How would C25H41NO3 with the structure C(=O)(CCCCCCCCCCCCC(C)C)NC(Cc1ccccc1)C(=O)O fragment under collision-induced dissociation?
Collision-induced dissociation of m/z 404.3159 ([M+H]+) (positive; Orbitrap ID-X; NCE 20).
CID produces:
masses: [166.086,120.081,180.102]
heights: [1.00,0.49,0.14]
label: ["C9H12NO2+","C8H10N+","C10H14NO2+"]
